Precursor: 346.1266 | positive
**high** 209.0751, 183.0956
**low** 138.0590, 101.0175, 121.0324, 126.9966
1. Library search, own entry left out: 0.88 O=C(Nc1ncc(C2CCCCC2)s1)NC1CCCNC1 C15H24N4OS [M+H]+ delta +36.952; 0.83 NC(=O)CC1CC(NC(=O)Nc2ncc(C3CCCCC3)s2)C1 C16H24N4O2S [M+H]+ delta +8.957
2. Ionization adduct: [M+H]+
3. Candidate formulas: C11H16FN7O5 (-1.1 ppm), C16H18F3NO4 (+1.5 ppm), C14H23N3O3S2 (+3.6 ppm), C9H15F4N7O3 (+6.0 ppm); 67 CHNOPSFCl formulas within 10 ppm
4. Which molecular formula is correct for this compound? C14H23N3O3S2
5. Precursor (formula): C14H24N3O3S2+
6. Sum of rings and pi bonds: 5
7. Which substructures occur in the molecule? sulfone; urea; thiazole
8. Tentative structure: O=S(=O)(CC)CCNC(=O)Nc1ncc(C2CCCCC2)s1
9. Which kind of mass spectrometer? Bruker timsTOF Pro 2
10. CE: 40 eV
11. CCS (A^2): 183.5
